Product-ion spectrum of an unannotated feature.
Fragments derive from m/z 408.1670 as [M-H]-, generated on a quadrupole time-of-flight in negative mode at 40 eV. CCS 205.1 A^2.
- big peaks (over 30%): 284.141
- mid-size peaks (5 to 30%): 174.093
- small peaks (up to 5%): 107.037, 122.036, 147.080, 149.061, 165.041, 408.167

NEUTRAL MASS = 409.1750
PRECURSOR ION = C21H22N5O4-
FRAGMENTS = 284.141 C16H18N3O2-; 174.093 C11H12NO-
FORMULA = C21H23N5O4
RDBE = 13
GROUPS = amide, benzene ring, piperidine, pyrimidine
SMILES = Cc1cc(C)cc(C(=O)N2CCCC(c3nc(-c4cn(C)c(=O)[nH]c4=O)no3)C2)c1
